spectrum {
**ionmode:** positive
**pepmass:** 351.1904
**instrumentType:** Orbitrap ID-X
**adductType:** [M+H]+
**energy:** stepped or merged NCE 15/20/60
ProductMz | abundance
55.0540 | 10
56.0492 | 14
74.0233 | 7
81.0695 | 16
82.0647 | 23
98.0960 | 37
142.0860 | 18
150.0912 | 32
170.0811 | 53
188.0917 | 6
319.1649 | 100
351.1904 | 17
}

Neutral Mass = 350.1842
Formula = C18H26N2O5
Groups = carboxylic acid; methoxy; urea; benzene ring; piperidine
Smiles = COc1cccc(C(CNC(=O)N2CCC(C)(C(=O)O)CC2)OC)c1
